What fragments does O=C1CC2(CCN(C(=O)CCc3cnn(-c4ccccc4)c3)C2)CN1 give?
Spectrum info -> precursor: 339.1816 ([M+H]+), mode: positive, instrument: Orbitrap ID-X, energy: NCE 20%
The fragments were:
(133.102, 2.3%); (141.102, 13.1%); (157.076, 3.4%); (199.087, 12.1%); (339.182, 100.0%)
